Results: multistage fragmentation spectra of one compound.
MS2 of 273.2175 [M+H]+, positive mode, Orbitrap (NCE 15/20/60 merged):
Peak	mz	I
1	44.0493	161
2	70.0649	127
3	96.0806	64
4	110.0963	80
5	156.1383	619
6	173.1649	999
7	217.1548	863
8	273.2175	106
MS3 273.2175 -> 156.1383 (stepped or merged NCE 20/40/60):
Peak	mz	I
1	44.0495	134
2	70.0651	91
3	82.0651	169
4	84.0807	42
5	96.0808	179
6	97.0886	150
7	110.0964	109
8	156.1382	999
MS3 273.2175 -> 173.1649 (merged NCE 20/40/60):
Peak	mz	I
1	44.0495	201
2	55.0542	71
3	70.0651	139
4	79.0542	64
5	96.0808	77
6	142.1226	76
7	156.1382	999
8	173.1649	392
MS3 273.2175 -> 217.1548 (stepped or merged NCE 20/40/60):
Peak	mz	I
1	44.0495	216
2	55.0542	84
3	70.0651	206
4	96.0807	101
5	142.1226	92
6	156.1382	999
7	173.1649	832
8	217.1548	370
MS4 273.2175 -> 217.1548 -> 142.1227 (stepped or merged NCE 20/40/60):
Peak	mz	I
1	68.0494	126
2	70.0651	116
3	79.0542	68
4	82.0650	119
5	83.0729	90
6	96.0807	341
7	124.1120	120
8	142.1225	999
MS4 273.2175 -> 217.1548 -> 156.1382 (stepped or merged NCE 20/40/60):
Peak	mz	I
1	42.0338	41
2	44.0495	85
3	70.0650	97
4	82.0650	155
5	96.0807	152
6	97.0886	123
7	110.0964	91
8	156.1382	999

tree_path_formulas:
C14H29N2O3+ -(C5H11NO2)-> C9H18NO+
C14H29N2O3+ -(C5H8O2)-> C9H21N2O+
C14H29N2O3+ -(C4H8)-> C10H21N2O3+ -(C2H5NO2)-> C8H16NO+
C14H29N2O3+ -(C4H8)-> C10H21N2O3+ -(CH3NO2)-> C9H18NO+
Assigned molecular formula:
C14H28N2O3
Enter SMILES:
CN(C(=O)OC(C)(C)C)C(CN)CC1CCCOC1
